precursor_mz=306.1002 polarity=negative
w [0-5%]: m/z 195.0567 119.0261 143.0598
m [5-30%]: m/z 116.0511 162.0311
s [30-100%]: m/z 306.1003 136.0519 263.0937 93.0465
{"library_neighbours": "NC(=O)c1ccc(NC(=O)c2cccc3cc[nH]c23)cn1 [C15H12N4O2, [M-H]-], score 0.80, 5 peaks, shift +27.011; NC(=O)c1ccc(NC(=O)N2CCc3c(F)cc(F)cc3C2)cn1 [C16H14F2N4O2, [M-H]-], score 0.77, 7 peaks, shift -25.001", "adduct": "[M-H]-", "formula": "C16H13N5O2", "precursor_ion": "C16H12N5O2-", "fragments": "263.0937 C15H11N4O-, 162.0311 C7H4N3O2-, 136.0519 C6H6N3O-, 93.0465 C5H5N2-", "smiles": "NC(=O)c1cccc(NC(=O)c2ccccc2-n2cccn2)n1", "instrument": "Bruker timsTOF Pro 2", "collision_energy": "20 eV", "ccs": "172.8"}
